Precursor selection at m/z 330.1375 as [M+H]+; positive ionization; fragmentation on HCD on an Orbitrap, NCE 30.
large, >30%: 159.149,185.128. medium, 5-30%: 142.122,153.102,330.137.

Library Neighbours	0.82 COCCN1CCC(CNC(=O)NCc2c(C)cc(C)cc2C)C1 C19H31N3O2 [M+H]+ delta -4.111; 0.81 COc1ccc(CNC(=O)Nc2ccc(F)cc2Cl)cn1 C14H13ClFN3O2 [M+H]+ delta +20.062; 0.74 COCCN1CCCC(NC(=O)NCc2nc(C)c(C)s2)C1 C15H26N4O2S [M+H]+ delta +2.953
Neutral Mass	329.1306
Formula	C15H21ClFN3O2
Groups	methoxy; tertiary amine; urea; benzene ring; pyrrolidine; aryl fluoride; aryl chloride
Smiles	COCCN1CCC(CNC(=O)Nc2ccc(F)c(Cl)c2)C1
